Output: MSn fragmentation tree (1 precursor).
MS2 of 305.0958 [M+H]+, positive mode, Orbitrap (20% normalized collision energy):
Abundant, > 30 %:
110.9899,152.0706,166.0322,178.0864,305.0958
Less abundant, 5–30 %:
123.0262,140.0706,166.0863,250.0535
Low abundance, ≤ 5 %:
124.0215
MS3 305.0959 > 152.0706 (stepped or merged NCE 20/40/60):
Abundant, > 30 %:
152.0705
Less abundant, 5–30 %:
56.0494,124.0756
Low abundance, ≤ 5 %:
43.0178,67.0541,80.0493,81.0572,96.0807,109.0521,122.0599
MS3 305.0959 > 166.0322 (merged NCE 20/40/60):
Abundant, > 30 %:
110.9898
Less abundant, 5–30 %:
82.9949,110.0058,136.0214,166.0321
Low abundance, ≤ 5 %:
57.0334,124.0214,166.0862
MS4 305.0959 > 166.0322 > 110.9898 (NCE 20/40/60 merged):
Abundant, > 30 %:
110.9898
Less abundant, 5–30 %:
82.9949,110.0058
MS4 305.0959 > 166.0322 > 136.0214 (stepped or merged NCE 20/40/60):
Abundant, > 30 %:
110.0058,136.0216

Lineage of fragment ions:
C15H17N2O3S+ -(C7H7NOS)-> C8H10NO2+
C15H17N2O3S+ -(C7H9NO2)-> C8H8NOS+ -(C3H5N)-> C5H3OS+
C15H17N2O3S+ -(C7H9NO2)-> C8H8NOS+ -(CH2O)-> C7H6NS+
FORMULA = C15H16N2O3S
SMILES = Cc1cc(OC2CN(C(=O)c3cccs3)C2)cc(=O)n1C
